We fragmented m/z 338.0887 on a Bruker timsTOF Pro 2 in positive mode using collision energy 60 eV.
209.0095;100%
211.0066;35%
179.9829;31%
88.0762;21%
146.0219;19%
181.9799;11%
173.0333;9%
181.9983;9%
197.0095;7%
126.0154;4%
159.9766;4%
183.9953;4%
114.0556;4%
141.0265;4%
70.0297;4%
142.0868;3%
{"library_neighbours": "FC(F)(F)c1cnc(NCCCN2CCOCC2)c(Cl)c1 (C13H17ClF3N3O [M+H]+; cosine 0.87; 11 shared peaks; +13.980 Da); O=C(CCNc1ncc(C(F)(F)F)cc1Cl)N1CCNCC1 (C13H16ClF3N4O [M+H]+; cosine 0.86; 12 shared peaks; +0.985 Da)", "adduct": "[M+H]+", "formula": "C13H15ClF3N3O2", "precursor_ion": "C13H16ClF3N3O2+", "fragments": "209.0095 C7H5ClF3N2+; 197.0095 C6H5ClF3N2+; 181.9983 C6H4ClF3N+; 179.9829 C6H2ClF3N+; 146.0219 C6H3F3N+; 126.0154 C6H2F2N+; 114.0556 C5H8NO2+; 88.0762 C4H10NO+", "smiles": "O=C(CCNc1ncc(C(F)(F)F)cc1Cl)N1CCOCC1"}
